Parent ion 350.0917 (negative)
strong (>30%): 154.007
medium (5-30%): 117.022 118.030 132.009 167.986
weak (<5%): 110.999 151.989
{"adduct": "[M-H]-", "formula": "C16H18ClN3O4", "fragments": "167.986 C7H3ClNO2-, 154.007 C7H5ClNO-, 118.030 C7H4NO-", "smiles": "CC(=O)N1CCC(NC(=O)Cn2c(=O)oc3cc(Cl)ccc32)CC1", "name": "N-(1-acetylpiperidin-4-yl)-2-(6-chloro-2-oxo-2,3-dihydro-1,3-benzoxazol-3-yl)acetamide", "instrument": "Bruker timsTOF Pro 2", "collision_energy": "60 eV", "ccs": "186.7"}
